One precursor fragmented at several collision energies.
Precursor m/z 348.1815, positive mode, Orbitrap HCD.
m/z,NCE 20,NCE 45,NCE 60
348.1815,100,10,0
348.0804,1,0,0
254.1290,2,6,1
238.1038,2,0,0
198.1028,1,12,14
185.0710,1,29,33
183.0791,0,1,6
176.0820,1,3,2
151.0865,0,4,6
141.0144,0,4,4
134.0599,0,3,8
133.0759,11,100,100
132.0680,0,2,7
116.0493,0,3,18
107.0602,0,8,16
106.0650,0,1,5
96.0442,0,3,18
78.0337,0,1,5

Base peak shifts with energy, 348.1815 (C20H22N5O+) first, then 133.0759 (C8H9N2+) at the top of the ramp.
How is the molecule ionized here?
[M+H]+
Main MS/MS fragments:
198.1028 C12H12N3+, 185.0710 C11H9N2O+, 133.0759 C8H9N2+, 116.0493 C8H6N+, 107.0602 C6H7N2+, 96.0442 C5H6NO+
Suggest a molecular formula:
C20H21N5O
SMILES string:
c1cccc(-c2cc(C(=O)N(C)C3CN(c4ccccn4)C3)n(C)n2)c1
